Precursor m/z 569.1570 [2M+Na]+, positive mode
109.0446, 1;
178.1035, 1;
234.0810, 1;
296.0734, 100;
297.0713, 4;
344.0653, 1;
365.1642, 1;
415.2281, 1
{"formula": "C12H16FNO3S", "groups": "alcohol, sulfonamide, benzene ring, aryl fluoride", "smiles": "O=S(=O)(Cc1ccccc1F)NCC1(CO)CC1", "instrument": "Bruker timsTOF Pro 2", "collision_energy": "20/40/60 eV combined", "ccs": "222.6"}
